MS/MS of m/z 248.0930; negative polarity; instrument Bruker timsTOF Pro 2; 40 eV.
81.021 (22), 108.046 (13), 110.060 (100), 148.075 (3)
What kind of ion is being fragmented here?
[M-H]-
Uncharged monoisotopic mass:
249.1001
Formula:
C13H15NO4
The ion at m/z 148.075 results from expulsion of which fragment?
C4H4O3
Substructure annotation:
carboxylic acid; amide; furan
Structure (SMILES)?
Cc1oc(CNC(=O)C2CC=CC2)cc1C(=O)O
Common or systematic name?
5-{[(cyclopent-3-en-1-yl)formamido]methyl}-2-methylfuran-3-carboxylic acid
